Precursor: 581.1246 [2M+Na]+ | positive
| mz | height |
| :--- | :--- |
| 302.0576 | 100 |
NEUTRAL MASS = 279.0678
FORMULA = C12H13N3O3S
INSTRUMENT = Bruker timsTOF Pro 2
COLLISION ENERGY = 20/40/60 eV combined
CCS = 234.2
